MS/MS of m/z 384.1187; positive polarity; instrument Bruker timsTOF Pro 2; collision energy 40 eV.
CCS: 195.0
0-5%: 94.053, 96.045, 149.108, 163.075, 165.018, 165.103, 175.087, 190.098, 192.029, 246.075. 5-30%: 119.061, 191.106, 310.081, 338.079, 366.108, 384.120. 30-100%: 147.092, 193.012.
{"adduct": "[M+H]+", "candidate_formulas": "C20H18FN3O2S (+2.7 ppm), C13H21ClF2N5O2P (+6.5 ppm), C22H19ClFNO2 (+6.8 ppm), C18H17F4N3S (+9.1 ppm), C13H25Cl2F2NO5 (+9.5 ppm); 138 CHNOPSFCl formulas within 10 ppm", "formula": "C20H18FN3O2S", "neutral_losses": "H2O (water) to 366.108", "smiles": "Cc1c(C(=O)NC2CCCN(c3cccnc3)C2=O)sc2cccc(F)c12"}
